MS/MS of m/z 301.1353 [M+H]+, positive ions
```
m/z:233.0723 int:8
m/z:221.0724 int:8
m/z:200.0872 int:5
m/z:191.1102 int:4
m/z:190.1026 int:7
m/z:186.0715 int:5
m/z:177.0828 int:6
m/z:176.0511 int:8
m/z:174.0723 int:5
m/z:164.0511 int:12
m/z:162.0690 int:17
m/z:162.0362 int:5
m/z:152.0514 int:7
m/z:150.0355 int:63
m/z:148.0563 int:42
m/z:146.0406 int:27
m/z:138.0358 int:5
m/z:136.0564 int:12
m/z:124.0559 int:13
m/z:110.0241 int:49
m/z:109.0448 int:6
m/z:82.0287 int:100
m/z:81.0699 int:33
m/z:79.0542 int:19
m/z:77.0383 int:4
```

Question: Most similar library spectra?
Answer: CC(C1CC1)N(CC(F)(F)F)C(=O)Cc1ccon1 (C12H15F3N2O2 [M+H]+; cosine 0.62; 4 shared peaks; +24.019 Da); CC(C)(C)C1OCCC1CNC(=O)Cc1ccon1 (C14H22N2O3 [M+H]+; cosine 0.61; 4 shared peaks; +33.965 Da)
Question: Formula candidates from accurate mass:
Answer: C12H20F4N2S (-1.0 ppm), C17H17FN2O2 (+2.1 ppm), C13H23ClF2O3 (-7.8 ppm); 35 CHNOPSFCl formulas within 10 ppm
Question: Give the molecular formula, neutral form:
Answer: C17H17FN2O2
Question: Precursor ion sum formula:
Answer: C17H18FN2O2+
Question: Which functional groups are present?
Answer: amide, benzene ring, aryl fluoride
Question: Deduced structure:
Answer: Cc1cc(C(=O)N2CC3(CCCC3)c3c(F)cccc32)on1
Question: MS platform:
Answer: Bruker timsTOF Pro 2
Question: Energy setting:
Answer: 40 eV
Question: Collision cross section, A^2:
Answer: 167.9
